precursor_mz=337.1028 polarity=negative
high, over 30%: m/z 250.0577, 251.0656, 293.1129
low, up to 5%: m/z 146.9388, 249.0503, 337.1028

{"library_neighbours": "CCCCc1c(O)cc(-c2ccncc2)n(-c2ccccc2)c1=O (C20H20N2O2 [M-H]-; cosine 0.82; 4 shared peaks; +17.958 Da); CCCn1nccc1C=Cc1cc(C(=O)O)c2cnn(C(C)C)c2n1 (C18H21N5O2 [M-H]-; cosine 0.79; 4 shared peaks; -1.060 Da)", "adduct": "[M-H]-", "formula": "C19H18N2O2S", "fragments": "293.1129 C18H17N2S-; 251.0656 C15H11N2S-; 250.0577 C15H10N2S-", "smiles": "c1(-c2ccccc2)[nH]c(SC(CC)C(=O)O)nc1-c1ccccc1", "instrument": "Orbitrap ID-X", "collision_energy": "NCE 30"}
